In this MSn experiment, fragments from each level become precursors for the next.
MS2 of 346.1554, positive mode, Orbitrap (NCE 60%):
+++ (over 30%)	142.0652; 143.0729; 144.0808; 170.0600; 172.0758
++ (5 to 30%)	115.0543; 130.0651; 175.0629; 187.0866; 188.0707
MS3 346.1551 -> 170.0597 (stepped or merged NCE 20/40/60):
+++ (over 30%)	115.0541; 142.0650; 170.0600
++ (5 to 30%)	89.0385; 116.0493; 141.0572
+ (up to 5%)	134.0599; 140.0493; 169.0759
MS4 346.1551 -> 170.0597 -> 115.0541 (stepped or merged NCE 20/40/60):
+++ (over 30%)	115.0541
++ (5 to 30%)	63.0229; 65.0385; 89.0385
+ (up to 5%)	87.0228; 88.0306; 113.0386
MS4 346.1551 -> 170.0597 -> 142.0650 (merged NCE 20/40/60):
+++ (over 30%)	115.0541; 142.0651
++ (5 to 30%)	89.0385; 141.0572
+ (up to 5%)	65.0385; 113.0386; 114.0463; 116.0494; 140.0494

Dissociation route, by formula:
C21H20N3O2+ -(C10H12N2O)-> C11H8NO+ -(C2HNO)-> C9H7+
C21H20N3O2+ -(C10H12N2O)-> C11H8NO+ -(CO)-> C10H8N+
Adduct	[M+H]+
Formula	C21H19N3O2
Smiles	Cc1ccnc2ccc(C(=O)N3Cc4ccccc4CC3C(N)=O)cc12
